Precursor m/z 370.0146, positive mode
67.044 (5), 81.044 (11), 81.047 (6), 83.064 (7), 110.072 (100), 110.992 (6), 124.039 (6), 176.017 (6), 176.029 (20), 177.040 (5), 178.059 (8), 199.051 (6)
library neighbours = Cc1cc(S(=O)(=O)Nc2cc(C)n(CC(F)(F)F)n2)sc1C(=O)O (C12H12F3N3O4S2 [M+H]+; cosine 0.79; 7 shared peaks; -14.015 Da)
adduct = [M+H]+
neutral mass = 369.0065
candidate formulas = C14H10ClFN3O4P (-2.2 ppm), C11H10F3N3O4S2 (+2.3 ppm), C13H11ClF3NO4S (+6.5 ppm); 158 CHNOPSFCl formulas within 10 ppm
formula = C11H10F3N3O4S2
fragments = 178.059 C6H7F3N3+, 110.072 C5H8N3+, 81.044 C4H5N2+
groups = carboxylic acid; sulfonamide; thiophene; pyrazole; trifluoromethyl
smiles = N(c1cc(C)n(CC(F)(F)F)n1)S(=O)(=O)c1cc(C(=O)O)cs1
instrument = Bruker timsTOF Pro 2
collision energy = 60 eV
ccs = 174.5
